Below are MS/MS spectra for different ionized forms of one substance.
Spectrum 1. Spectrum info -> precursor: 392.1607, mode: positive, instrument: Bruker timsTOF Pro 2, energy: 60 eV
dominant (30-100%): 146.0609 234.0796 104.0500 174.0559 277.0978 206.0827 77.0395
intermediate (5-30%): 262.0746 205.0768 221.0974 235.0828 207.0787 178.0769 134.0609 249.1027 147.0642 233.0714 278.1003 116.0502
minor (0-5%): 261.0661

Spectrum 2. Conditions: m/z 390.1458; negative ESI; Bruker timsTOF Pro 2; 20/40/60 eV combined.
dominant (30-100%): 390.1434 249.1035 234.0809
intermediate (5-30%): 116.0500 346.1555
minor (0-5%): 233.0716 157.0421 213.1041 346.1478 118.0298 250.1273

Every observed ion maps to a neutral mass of 391.1534 from 392.1607 as [M+H]+, 391.1531 from 390.1458 as [M-H]-.
1. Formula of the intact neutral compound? C22H21N3O4
2. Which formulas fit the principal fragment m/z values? from the [M-H]- precursor, 249.1035 C16H13N2O-
3. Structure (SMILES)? COc1ccc(-c2nn(-c3ccccc3)cc2C(=O)N2CCC(C(=O)O)C2)cc1
